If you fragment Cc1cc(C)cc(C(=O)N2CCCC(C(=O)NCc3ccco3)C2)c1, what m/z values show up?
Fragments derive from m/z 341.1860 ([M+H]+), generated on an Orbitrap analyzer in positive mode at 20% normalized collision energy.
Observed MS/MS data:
[81.0332,1000]; [133.0645,668]; [191.1179,41]; [213.0911,110]; [244.1331,840]; [341.1854,921]
